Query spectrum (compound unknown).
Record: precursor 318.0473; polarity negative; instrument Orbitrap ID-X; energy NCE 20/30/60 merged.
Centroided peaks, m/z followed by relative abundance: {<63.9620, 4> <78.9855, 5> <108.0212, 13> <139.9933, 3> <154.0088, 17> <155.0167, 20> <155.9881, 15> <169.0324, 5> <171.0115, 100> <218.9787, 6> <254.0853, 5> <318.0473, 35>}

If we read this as [M-H]-, the neutral should be 318.0473 + 1.0073 = 319.0546 Da.
For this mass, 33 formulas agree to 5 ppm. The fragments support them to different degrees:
C14H14N3O2PS +0.4 ppm, 97%
C12H17NO5S2 -0.7 ppm, 100%
C10H11F2N5O3S -1.5 ppm, 100%
C11H15FN3O3PS -3.1 ppm, 100%
Parsimony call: C12H17NO5S2 (-0.7 ppm, RDBE 5) beats C10H11F2N5O3S, which covers the fragments equally but needs more heteroatom kinds.
Assign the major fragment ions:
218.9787 C7H7O4S2-, loss of C5H9NO
155.0167 C7H7O2S-, loss of C5H9NO3S
154.0088 C7H6O2S-, loss of C5H10NO3S
78.9855 CH3O2S-, loss of C11H13NO3S
63.9620 O2S-, loss of C12H16NO3S
Here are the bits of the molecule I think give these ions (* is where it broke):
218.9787 *S(=O)(=O)c1ccc(S(C)(=O)=O)cc1
155.0167 *c1ccc(S(C)(=O)=O)cc1
154.0088 *c1ccc(S(C)(=O)=O)cc1
78.9855 *S(C)(=O)=O
We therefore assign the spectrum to c1cc(S(C)(=O)=O)ccc1S(=O)(=O)NC1(CO)CCC1, a compound of formula C12H17NO5S2.
